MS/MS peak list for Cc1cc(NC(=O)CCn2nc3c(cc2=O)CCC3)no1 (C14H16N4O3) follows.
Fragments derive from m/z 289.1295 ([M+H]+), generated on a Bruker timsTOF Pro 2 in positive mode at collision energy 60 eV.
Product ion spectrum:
92.0503 / 94, 99.0560 / 82 (C4H7N2O+), 111.0562 / 40 (C5H7N2O+), 137.0718 / 999 (C7H9N2O+).
